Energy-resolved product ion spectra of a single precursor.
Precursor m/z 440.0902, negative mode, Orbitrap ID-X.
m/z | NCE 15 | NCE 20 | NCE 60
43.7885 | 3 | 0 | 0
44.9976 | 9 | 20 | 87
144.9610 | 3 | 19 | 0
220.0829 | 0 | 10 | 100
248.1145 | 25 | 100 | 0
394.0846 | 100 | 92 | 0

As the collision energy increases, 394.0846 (C17H18Cl2N5O2-) gives way to 220.0829 (C9H10N5O2-) as the dominant ion.
ADDUCT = [M+HCOO]-
FRAGMENTS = 394.0846 C17H18Cl2N5O2-, 248.1145 C11H14N5O2-, 220.0829 C9H10N5O2-
FORMULA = C17H19Cl2N5O2
NAME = 1-(2,5-dichlorobenzoyl)-N-[(4,5-dimethyl-4H-1,2,4-triazol-3-yl)methyl]pyrrolidine-2-carboxamide
SMILES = Cc1nnc(CNC(=O)C2CCCN2C(=O)c2cc(Cl)ccc2Cl)n1C
